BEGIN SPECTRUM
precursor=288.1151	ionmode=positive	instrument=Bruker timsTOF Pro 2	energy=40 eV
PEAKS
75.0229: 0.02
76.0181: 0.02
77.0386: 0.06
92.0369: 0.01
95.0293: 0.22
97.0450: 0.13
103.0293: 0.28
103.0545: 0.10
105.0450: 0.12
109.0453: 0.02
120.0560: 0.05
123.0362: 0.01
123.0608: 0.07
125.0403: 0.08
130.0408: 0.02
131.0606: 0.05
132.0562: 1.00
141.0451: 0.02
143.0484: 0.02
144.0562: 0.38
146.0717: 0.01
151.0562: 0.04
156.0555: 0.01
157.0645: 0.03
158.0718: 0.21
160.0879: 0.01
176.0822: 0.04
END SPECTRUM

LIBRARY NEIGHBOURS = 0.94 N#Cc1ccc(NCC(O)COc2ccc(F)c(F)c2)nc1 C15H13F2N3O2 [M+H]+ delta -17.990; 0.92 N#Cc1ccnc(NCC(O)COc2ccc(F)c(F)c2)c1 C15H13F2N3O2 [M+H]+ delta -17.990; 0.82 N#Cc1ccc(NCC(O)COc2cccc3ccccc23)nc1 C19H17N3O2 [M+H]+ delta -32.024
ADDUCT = [M+H]+
NEUTRAL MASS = 287.1070
FORMULA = C15H14FN3O2
FRAGMENTS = 144.0562 C8H6N3+, 132.0562 C7H6N3+, 103.0293 C6H3N2+
SMILES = N#Cc1ccc(NCC(O)COc2ccc(F)cc2)nc1
